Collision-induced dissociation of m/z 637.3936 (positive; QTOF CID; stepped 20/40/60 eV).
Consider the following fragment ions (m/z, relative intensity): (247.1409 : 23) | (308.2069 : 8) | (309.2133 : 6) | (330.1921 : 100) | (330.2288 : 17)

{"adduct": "[2M+Na]+", "formula": "C15H25N5O2"}
